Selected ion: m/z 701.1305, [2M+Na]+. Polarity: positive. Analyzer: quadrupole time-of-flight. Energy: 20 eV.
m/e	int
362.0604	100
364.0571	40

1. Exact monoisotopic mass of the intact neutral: 339.0696
2. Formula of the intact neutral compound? C16H18ClNO3S
